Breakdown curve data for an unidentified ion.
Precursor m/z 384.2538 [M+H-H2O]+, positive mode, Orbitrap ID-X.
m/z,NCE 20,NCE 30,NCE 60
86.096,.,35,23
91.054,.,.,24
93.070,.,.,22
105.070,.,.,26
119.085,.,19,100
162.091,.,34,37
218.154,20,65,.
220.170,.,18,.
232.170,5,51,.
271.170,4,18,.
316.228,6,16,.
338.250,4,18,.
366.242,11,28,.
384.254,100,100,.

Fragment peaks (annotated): 366.242 C24H32NO2+, 338.250 C23H32NO+, 316.228 C20H30NO2+, 271.170 C18H23O2+, 86.096 C5H12N+
Molecular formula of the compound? C24H35NO4
Give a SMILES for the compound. CC1=CC2C=C(C)C(C)C3C(CC(C)C)NC(=O)C23OC(=O)C=CCC(O)CC1
